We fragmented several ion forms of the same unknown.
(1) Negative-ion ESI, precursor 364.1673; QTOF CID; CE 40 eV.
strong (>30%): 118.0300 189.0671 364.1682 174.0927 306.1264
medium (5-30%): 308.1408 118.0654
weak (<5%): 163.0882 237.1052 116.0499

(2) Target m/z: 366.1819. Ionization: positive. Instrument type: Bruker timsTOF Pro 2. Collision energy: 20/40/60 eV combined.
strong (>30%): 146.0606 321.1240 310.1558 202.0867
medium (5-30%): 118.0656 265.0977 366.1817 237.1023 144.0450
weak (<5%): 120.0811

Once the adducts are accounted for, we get 365.1746 from 364.1673 as [M-H]-, 365.1746 from 366.1819 as [M+H]+.
- What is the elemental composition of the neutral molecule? C21H23N3O3
- For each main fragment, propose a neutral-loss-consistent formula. from the [M+H]+ precursor, 321.1240 C19H17N2O3+, 310.1558 C18H20N3O2+, 202.0867 C12H12NO2+, 146.0606 C9H8NO+, 118.0656 C8H8N+
- Structure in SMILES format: CCNC(=O)c1cccc(NC(=O)c2ccc3c(c2)CCN3C(=O)CC)c1
